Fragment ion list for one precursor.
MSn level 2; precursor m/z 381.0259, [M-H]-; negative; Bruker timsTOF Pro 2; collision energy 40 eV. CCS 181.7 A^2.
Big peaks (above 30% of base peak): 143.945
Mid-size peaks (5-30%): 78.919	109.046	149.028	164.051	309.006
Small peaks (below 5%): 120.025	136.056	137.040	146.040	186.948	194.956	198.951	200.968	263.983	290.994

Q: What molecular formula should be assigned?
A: C16H16BrFN2O3
Q: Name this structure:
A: 2-[1-(4-bromo-1-ethyl-1H-pyrrol-2-yl)-N-[(4-fluorophenyl)methyl]formamido]acetic acid
Q: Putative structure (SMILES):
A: CCn1cc(Br)cc1C(=O)N(CC(=O)O)Cc1ccc(F)cc1
